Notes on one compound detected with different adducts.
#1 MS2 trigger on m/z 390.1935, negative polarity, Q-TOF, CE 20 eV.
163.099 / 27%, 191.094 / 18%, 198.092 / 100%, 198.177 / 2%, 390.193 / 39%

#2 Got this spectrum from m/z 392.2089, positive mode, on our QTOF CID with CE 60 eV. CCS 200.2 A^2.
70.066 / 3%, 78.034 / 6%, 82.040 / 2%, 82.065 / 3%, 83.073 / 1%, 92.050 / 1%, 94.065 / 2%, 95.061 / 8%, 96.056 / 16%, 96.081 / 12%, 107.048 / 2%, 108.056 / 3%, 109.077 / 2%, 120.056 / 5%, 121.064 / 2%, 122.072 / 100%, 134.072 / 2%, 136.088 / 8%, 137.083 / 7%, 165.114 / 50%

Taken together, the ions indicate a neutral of 391.2008 from 390.1935 as [M-H]-, 391.2016 from 392.2089 as [M+H]+.
{"formula": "C22H25N5O2", "fragments": "from the [M+H]+ precursor, 165.114 C8H13N4+, 122.072 C6H8N3+, 96.081 C6H10N+, 96.056 C4H6N3+, 95.061 C5H7N2+", "smiles": "Cc1ccc(Oc2ccccc2NC(=O)CN2CCCC(c3nnc[nH]3)C2)cc1"}
